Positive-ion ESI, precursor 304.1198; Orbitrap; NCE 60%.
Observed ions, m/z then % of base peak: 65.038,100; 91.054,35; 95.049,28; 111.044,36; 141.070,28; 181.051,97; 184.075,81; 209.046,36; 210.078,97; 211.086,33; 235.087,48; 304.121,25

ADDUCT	[M+H]+
CANDIDATE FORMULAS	C14H22FNOS2 (-0.5 ppm), C17H13N5O (+1.7 ppm), C11H23F2NO2S2 (-4.3 ppm); 18 CHNOPSFCl formulas within 5 ppm
FORMULA	C17H13N5O
CLASS	Diphenylethers
SMILES	Nc1ncnc2n[nH]c(-c3ccc(Oc4ccccc4)cc3)c12
